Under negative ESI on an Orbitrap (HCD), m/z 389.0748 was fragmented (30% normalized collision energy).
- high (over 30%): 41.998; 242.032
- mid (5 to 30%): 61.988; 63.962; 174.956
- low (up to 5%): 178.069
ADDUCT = [M-H]-
FORMULA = C17H18N4O3S2
FRAGMENTS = 242.032 C10H12NO2S2-, 63.962 O2S-
SMILES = O=S(=O)(NC1(c2nc(-c3cccnc3)no2)CCCCC1)c1cccs1
